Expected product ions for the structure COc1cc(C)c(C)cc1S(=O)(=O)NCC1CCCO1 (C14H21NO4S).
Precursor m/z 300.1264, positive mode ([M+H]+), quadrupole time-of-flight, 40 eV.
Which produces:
77.0387/15 = C6H5+
79.0544/28
84.0810/11 = C5H10N+
91.0544/26 = C7H7+
95.0856/3 = C7H11+
103.0544/13 = C8H7+
105.0702/100 = C8H9+
107.0858/15 = C8H11+
108.0574/3
115.0545/3 = C9H7+
120.0574/12 = C8H8O+
123.0809/13 = C8H11O+
135.0810/4 = C9H11O+
136.0884/3 = C9H12O+
151.0756/10
199.0430/3 = C9H11O3S+
